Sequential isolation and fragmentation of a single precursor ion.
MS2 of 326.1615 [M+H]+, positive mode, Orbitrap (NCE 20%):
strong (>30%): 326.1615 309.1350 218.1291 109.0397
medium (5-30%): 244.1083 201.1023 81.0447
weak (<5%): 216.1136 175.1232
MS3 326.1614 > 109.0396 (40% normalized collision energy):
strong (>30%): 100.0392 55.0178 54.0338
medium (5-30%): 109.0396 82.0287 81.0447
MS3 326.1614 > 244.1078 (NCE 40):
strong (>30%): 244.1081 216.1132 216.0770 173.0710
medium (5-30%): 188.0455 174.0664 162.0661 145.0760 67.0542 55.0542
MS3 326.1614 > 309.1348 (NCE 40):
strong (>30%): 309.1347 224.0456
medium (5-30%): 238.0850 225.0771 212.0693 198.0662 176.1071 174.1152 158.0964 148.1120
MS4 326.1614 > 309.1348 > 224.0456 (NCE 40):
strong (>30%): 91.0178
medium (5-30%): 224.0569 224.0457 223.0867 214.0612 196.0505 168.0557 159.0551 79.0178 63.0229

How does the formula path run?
C17H20N5O2+ -(C12H15N3O)-> C5H5N2O+
C17H20N5O2+ -(C4H6N2)-> C13H14N3O2+
C17H20N5O2+ -(H3N)-> C17H17N4O2+ -(C5H11N)-> C12H6N3O2+
Molecular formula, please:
C17H19N5O2
Enter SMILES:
c1(C(N)=O)ccc(N2CCCCC2)c(NC(=O)c2ccnnc2)c1
